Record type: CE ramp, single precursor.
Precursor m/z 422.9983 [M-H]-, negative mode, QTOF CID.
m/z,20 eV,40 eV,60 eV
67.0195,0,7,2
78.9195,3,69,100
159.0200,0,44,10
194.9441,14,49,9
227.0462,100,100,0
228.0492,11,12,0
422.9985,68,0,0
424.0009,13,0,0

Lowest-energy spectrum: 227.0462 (C12H7N2O3-) on top. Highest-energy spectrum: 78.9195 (Br-) on top.
What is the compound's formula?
C20H13BrN2O4
Inferred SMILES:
c1coc(C(=O)Nc2cccc(NC(=O)c3cc4cccc(Br)c4o3)c2)c1
